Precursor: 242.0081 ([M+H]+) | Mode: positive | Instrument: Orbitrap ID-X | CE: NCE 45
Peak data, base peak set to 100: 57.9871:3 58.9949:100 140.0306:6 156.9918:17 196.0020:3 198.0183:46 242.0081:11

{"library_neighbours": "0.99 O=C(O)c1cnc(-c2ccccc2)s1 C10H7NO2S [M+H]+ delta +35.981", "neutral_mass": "241.0009", "candidate_formulas": "C10H5F2NO2S (-0.3 ppm), C5H6ClF2N5S (+3.2 ppm), C7H12ClNO2S2 (+4.3 ppm), C13H7NS2 (-4.8 ppm); 9 CHNOPSFCl formulas within 5 ppm", "formula": "C10H5F2NO2S", "neutral_losses": "CO2 (carbon dioxide) to 198.0183, CH2O2 (formic acid (or H2O + CO)) to 196.0020", "groups": "carboxylic acid; benzene ring; thiazole; aryl fluoride", "smiles": "Fc1ccc(-c2ncc(C(=O)O)s2)cc1F"}
